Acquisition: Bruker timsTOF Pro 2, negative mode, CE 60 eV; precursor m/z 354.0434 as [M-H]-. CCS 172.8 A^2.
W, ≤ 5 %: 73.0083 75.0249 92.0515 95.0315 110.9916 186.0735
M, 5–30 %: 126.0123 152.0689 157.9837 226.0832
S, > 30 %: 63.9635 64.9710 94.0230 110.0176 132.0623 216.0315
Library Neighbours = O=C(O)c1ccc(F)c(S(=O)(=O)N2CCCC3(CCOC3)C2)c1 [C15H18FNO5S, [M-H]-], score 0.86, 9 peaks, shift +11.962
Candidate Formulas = C15H11F2NO7 (+0.9 ppm), C13H13F4NO4S (+1.5 ppm), C19H14FNOS2 (+1.7 ppm); 123 CHNOPSFCl formulas within 10 ppm
Formula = C13H13F4NO4S
Fragments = 216.0315 C6H9F3NO2S-, 152.0689 C6H9F3N-, 132.0623 C6H8F2N-, 110.0176 C6H3FO-, 73.0083 C6H-, 64.9710 HO2S-, 63.9635 O2S-
Groups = carboxylic acid, sulfonamide, benzene ring, piperidine, trifluoromethyl, aryl fluoride
Smiles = O=C(O)c1ccc(F)c(S(=O)(=O)N2CCCC(C(F)(F)F)C2)c1
